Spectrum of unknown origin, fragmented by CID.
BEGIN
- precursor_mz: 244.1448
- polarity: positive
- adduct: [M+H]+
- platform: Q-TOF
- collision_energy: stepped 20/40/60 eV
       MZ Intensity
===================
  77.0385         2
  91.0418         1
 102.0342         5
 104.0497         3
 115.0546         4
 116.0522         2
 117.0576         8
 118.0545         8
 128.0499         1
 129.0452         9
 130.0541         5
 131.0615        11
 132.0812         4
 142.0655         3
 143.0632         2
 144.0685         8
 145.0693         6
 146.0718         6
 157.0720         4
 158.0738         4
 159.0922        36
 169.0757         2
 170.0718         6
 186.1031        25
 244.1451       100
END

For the [M+H]+ case the neutral comes to 244.1448 - 1.0073 = 243.1375 Da.
For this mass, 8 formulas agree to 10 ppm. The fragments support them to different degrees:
C14H17N3O +1.5 ppm, 73%
C9H17F4N3 +6.8 ppm, 19%
C7H14FN9 +7.8 ppm, 70%
Fragment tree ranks C14H17N3O first (+1.5 ppm, RDBE 8).
Fragment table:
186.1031 C11H12N3+, loss of C3H6O
170.0718 C10H8N3+, loss of C4H10O
146.0718 C8H8N3+, loss of C6H10O
131.0615 C8H7N2+, loss of C6H11NO
130.0541 C8H6N2+, loss of C6H12NO
129.0452 C8H5N2+, loss of C6H13NO
Assigned: 4-(2,5-dimethylmorpholin-4-yl)quinazoline / C14H17N3O / CC1CN(c2ncnc3ccccc23)C(C)CO1
Stereochemistry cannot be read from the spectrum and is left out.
